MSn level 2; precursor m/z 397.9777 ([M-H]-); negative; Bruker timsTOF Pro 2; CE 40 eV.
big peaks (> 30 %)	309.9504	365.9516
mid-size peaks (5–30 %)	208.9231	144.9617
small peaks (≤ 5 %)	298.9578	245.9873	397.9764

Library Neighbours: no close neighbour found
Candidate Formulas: C15H11Cl2N3O4S (+0.6 ppm), C16H12Cl2FN3S2 (+4.0 ppm), C16H9ClF3N3S2 (-7.2 ppm); 198 CHNOPSFCl formulas within 10 ppm
Formula: C15H11Cl2N3O4S
Fragments: 365.9516 C14H6Cl2N3O3S-, 208.9231 C6H3Cl2O2S-, 144.9617 C6H3Cl2-
Neutral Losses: CH4O (methanol) to 365.9516
Smiles: COC(=O)c1n[nH]c2ccc(NS(=O)(=O)c3ccc(Cl)c(Cl)c3)cc12
Name: methyl 5-(3,4-dichlorobenzenesulfonamido)-1H-indazole-3-carboxylate
